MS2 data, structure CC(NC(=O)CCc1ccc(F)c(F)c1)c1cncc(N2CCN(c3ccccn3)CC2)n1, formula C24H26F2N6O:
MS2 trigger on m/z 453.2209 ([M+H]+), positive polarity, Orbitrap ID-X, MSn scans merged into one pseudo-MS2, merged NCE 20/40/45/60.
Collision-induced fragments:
51.0229|11 (C4H3+),
78.0337|24 (C5H4N+),
94.0650|14,
95.0602|2 (C5H7N2+),
96.0442|35 (C5H6NO+),
105.0446|4 (C6H5N2+),
119.0602|2 (C7H7N2+),
121.0758|100 (C7H9N2+),
123.0551|4,
133.0633|3,
141.0508|2 (C8H7F2+),
145.0758|6 (C9H9N2+),
147.0915|7 (C9H11N2+),
148.0867|51 (C8H10N3+),
174.1025|8 (C10H12N3+),
268.1557|30 (C15H18N5+),
453.2206|20 (C24H27F2N6O+)
